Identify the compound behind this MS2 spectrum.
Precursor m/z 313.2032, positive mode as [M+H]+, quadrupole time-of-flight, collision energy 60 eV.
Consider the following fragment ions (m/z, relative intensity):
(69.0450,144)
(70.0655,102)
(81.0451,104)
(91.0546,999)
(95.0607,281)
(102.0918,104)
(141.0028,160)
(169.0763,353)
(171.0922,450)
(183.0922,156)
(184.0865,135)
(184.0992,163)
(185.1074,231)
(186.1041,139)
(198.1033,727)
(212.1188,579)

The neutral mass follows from [M+H]+ as 313.2032 - 1.0073 = 312.1959 Da.
Candidates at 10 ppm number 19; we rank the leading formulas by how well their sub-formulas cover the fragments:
C18H24N4O +2.9 ppm, 97%
C11H21FN10 +7.9 ppm, 72%
C16H29N2O2P -2.4 ppm, 66%
C17H29ClN2O -2.9 ppm, 66%
C10H28N6O3S +5.0 ppm, 65%
The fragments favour C18H24N4O (+2.9 ppm; RDBE 9).
Taking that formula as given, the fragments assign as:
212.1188 C13H14N3+, loss of C5H11NO
198.1033 C12H12N3+, loss of C6H13NO
183.0922 C12H11N2+, loss of C6H14N2O
171.0922 C11H11N2+, loss of C7H14N2O
169.0763 C11H9N2+, loss of C7H16N2O
95.0607 C5H7N2+, loss of C13H18N2O
91.0546 C7H7+, loss of C11H18N4O; benzyl/tropylium
Structural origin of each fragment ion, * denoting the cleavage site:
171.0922 *c1ccnc(Cc2ccccc2)n1
169.0763 *c1ccnc(Cc2ccccc2)n1
91.0546 *Cc1ccccc1
Our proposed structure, OCCN1CCCN(c2ccnc(Cc3ccccc3)n2)CC1, matches the formula C18H24N4O.
